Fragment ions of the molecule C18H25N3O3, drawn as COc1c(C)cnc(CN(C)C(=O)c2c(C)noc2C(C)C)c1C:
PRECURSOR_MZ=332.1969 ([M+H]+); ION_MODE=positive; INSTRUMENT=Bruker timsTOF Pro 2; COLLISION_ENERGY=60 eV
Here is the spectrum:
Mz=65.0382; y=3
Mz=77.0388; y=100
Mz=79.0547; y=6
Mz=82.0289; y=75
Mz=91.0544; y=56
Mz=93.0697; y=79
Mz=94.0416; y=6
Mz=103.0552; y=2
Mz=106.0653; y=4
Mz=107.0733; y=3
Mz=120.0811; y=45
Mz=135.0653; y=3
Mz=148.0771; y=5
Mz=150.0910; y=9
Mz=152.0716; y=18
Mz=163.0889; y=3
CCS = 181.9
